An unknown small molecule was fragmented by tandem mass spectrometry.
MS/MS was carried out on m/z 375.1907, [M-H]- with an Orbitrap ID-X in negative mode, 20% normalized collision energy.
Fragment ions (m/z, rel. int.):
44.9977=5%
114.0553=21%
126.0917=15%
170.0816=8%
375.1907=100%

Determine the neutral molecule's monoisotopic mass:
376.1998
Identify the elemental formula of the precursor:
C20H27N2O5-
Peak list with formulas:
170.0816 C8H12NO3-; 126.0917 C7H12NO-; 114.0553 C5H8NO2-
From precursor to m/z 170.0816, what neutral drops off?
C12H15NO2
Give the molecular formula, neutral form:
C20H28N2O5
Degrees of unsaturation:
8
Compound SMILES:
CCOC(=O)C(CCc1ccccc1)NC(C)C(=O)N1CCCC1C(=O)O
Title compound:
enalapril
